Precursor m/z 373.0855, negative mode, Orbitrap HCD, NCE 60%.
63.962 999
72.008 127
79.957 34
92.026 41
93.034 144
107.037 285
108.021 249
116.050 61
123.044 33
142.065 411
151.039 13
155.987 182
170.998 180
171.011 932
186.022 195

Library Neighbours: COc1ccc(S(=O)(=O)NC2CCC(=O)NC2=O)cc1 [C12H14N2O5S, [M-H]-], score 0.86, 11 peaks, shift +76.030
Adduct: [M-H]-
Formula: C18H18N2O5S
Fragments: 171.011 C7H7O3S-, 142.065 C10H8N-, 63.962 O2S-
Smiles: COc1ccc(S(=O)(=O)NC(Cc2c[nH]c3ccccc23)C(=O)O)cc1
